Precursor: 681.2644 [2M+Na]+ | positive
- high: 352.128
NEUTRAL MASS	329.1376
FORMULA	C17H19N3O4
INSTRUMENT	Bruker timsTOF Pro 2
COLLISION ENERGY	20/40/60 eV combined
CCS	250.4
